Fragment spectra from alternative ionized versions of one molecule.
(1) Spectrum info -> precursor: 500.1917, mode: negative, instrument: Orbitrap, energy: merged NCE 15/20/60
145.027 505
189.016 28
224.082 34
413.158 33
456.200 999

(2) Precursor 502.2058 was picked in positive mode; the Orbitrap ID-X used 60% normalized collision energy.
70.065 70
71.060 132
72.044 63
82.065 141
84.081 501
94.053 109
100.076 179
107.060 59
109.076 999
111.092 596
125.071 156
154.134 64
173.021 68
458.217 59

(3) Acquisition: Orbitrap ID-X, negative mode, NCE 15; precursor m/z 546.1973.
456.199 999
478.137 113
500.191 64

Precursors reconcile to 501.1990 from 500.1917 as [M-H]-, 501.1985 from 502.2058 as [M+H]+, 501.1991 from 546.1973 as [M+HCOO]-.
- Suggest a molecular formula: C25H26F3N5O3
- Formula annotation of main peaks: from the [M+H]+ precursor, 458.217 C24H27F3N5O+; 173.021 C8H4F3O+
- Class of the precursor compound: Anilides
- Inferred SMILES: CN(C)c1nc(Cc2ccc(NC(=O)c3ccc(C(F)(F)F)cc3)cc2)nc(N(C)C)c1CC(=O)O
